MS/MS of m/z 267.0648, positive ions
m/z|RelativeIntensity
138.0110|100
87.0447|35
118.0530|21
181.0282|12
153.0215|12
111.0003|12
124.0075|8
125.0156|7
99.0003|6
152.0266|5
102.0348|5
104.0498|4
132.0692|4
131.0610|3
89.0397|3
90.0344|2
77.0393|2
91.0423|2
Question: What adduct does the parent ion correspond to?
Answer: [M+H]+
Question: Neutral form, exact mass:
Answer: 266.0571
Question: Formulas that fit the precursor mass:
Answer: C11H11ClN4O2 (+1.8 ppm), C7H9F3N6S (+5.2 ppm), C12H6N6O2 (+8.6 ppm); 36 CHNOPSFCl formulas within 10 ppm
Question: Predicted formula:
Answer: C11H11ClN4O2
Question: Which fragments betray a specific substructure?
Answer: 125.0156 = chlorobenzyl, 77.0393 = phenyl
Question: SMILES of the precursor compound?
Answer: COC(=O)CCn1nnc(-c2ccc(Cl)cc2)n1
Question: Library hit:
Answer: methyl 3-[5-(4-chlorophenyl)-2H-1,2,3,4-tetrazol-2-yl]propanoate
Question: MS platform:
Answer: Bruker timsTOF Pro 2
Question: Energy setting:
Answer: 40 eV
Question: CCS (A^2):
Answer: 159.4
